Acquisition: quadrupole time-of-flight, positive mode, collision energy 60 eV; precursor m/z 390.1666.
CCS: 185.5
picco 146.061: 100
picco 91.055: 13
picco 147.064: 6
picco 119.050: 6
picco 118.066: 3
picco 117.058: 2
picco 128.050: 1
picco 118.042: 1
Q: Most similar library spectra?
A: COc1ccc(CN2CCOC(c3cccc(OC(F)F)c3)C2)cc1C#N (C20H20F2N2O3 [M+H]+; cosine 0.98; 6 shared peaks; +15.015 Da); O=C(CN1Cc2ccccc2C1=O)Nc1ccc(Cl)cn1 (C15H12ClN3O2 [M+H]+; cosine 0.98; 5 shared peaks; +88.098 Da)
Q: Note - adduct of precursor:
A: [M+H]+
Q: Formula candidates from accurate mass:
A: C19H23N3O6 (+1.6 ppm), C22H28ClNOS (+3.4 ppm), C13H25F2N3O8 (-4.2 ppm), C18H18F3N7 (+4.5 ppm), C23H23N3OS (+8.1 ppm); 100 CHNOPSFCl formulas within 10 ppm
Q: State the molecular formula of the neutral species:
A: C19H23N3O6
Q: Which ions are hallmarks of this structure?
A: 91.055 = benzyl/tropylium
Q: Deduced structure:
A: CC(=O)N(CC(=O)O)CC1CN(C(=O)CN2Cc3ccccc3C2=O)CCO1
